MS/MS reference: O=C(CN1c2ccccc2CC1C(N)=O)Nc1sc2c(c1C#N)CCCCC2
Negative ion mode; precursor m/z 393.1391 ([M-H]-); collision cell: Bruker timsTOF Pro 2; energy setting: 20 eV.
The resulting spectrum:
(164.0541 25%)(C9H10NS-) (191.0650 66%)(C10H11N2S-) (201.0673 54%)(C11H9N2O2-) (393.1400 100%)(C21H21N4O2S-)
